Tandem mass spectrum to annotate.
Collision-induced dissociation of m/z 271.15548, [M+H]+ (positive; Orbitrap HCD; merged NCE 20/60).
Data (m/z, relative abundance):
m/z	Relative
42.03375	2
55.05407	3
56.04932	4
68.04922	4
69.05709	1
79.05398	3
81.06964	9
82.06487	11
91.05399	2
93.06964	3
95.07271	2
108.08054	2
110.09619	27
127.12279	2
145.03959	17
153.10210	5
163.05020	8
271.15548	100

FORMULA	C15H18N4O
NAME	Facinicline
SMILES	O=C(NC1CN2CCC1CC2)c1n[nH]c2ccccc12
